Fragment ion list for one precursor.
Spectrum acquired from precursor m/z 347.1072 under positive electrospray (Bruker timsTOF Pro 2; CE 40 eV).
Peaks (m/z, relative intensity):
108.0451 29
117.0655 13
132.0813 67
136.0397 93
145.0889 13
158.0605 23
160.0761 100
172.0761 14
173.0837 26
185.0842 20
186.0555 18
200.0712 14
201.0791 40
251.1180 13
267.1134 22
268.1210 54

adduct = [M+H]+
formula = C17H18N2O4S
rdbe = 10
name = 1-(3-cyclopropyl-1,2-oxazole-5-carbonyl)-8-methanesulfonyl-1,2,3,4-tetrahydroquinoline
smiles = CS(=O)(=O)c1cccc2c1N(C(=O)c1cc(C3CC3)no1)CCC2
